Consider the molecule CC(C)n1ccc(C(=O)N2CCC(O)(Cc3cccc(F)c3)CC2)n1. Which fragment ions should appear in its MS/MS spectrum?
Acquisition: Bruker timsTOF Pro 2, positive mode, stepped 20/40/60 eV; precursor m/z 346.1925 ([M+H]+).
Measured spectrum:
95.0248 848, 109.0456 46 <C7H6F+>, 137.0718 1000, 147.0610 36 <C10H8F+>, 154.0984 90, 166.0983 297, 175.0926 101 <C12H12F+>, 192.1188 31 <C12H15FN+>, 328.1828 542 <C19H23FN3O+>, 346.1934 508 <C19H25FN3O2+>
Collision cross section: 186.6
